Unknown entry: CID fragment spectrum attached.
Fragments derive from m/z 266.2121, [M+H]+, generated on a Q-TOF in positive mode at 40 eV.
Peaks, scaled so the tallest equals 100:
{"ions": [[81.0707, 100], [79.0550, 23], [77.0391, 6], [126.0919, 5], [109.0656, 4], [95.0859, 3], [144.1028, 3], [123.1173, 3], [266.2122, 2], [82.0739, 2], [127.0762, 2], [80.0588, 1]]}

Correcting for [M+H]+, the parent compound comes out at 266.2121 - 1.0073 = 265.2048 Da.
Only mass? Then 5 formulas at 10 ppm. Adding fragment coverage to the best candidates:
C9H27N7S -0.2 ppm, 1%
C13H28FNO3 -1.9 ppm, 0%
C16H27NO2 +2.4 ppm, 98%
C11H28ClN5 +5.7 ppm, 0%
Only C16H27NO2 explains m/z 144.1028, assigning it to C7H14NO2+; C9H27N7S does not.
On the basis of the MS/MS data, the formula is C16H27NO2 (+2.4 ppm; 4 rings and double bonds).
Annotated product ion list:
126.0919 C7H12NO+, loss of C9H16O
109.0656 C7H9O+, loss of C9H19NO
81.0707 C6H9+, loss of C10H19NO2
79.0550 C6H7+, loss of C10H21NO2
77.0391 C6H5+, loss of C10H23NO2
Proposed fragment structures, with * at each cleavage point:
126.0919 *NC1CCC(C(*)=O)CC1
109.0656 *C(=O)C1CCC(*)CC1
Best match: 4-({[1-(prop-2-en-1-yl)cyclopentyl]methyl}amino)cyclohexane-1-carboxylic acid (C16H27NO2), SMILES C(=C)CC1(CNC2CCC(C(=O)O)CC2)CCCC1
